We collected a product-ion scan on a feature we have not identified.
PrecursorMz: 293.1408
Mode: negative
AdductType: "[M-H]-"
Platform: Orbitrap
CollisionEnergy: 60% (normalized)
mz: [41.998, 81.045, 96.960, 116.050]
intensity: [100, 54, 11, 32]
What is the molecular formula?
C17H18N4O
Deduced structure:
O=C(Cn1ccc2ccccc21)NC1CCn2ccnc2C1
